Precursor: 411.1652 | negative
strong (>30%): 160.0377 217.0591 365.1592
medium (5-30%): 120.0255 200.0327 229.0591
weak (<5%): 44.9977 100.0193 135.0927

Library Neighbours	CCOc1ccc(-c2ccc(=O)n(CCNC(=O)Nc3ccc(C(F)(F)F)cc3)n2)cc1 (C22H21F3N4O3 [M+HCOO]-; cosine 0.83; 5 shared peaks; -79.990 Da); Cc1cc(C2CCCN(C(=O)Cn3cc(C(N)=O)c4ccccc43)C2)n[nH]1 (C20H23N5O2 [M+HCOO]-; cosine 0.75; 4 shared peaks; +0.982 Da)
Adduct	[M+HCOO]-
Candidate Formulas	C10H23ClF4N8 (-0.1 ppm), C18H21F3N4O (+0.7 ppm), C15H22F4N4O2 (-2.4 ppm); 36 CHNOPSFCl formulas within 5 ppm
Formula	C18H21F3N4O
Fragments	365.1592 C18H20F3N4O-; 229.0591 C10H8F3N2O-; 217.0591 C9H8F3N2O-; 160.0377 C7H5F3N-; 120.0255 C7H3FN-
Smiles	Cn1nccc1C1CCCN(CC(=O)Nc2cccc(C(F)(F)F)c2)C1
Instrument	Orbitrap ID-X, MSn scans merged into one pseudo-MS2
Collision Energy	merged NCE 15/20/40/60
